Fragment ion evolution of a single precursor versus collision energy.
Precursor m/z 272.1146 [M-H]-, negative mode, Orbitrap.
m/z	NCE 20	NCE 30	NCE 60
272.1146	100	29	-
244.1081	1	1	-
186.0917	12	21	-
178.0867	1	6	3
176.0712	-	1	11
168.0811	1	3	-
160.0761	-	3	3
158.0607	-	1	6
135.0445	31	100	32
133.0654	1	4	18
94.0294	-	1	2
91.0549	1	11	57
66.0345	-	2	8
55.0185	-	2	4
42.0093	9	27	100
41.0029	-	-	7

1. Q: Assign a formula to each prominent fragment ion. 186.0917 C12H12NO-; 176.0712 C10H10NO2-; 133.0654 C9H9O-; 91.0549 C7H7-
2. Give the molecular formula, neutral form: C13H15N5O2
3. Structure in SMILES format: Cc1ccc(C(=O)N2CCOC(c3nn[nH]n3)C2)cc1
